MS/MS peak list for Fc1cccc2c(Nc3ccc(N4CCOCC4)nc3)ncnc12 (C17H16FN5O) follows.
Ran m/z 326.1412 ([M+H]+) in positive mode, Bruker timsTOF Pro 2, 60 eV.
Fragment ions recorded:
107.0611,16
119.0607,14 C7H7N2+
133.0764,24 C8H9N2+
147.0358,21 C8H4FN2+
149.0515,16 C8H6FN2+
192.0571,14
212.0629,36
219.0669,19 C13H7N4+
239.0737,100 C13H8FN4+
254.0848,18 C13H9FN5+
268.1004,18 C14H11FN5+
280.0999,45 C15H11FN5+
